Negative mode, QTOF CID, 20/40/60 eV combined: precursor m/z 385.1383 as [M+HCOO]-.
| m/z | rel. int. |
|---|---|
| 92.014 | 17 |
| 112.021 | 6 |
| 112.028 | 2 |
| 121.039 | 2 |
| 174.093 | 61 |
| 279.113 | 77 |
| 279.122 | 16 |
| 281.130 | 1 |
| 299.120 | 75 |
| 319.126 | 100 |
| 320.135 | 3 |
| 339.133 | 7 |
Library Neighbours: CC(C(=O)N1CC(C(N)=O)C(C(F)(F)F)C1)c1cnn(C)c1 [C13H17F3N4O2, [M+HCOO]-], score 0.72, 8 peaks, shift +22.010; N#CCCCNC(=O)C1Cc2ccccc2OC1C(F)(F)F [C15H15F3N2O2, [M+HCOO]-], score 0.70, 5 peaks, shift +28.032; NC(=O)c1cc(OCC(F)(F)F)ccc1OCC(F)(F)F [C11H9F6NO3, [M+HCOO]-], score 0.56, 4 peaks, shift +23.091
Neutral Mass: 340.1399
Candidate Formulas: C17H19F3N2O2 (+0.7 ppm), C7H17F5N8O2 (+1.9 ppm), C19H26ClFS (-7.9 ppm), C14H23F3N2O2S (-9.2 ppm); 62 CHNOPSFCl formulas within 10 ppm
Formula: C17H19F3N2O2
Fragments: 319.126 C17H17F2N2O2-, 299.120 C17H16FN2O2-, 279.113 C15H14F3N2-, 174.093 C11H12NO-, 92.014 C5H2NO-
Groups: amide; benzene ring; pyrrolidine; trifluoromethyl
Smiles: Cc1ccccc1C1(C(=O)N2CC(C(N)=O)C(C(F)(F)F)C2)CC1
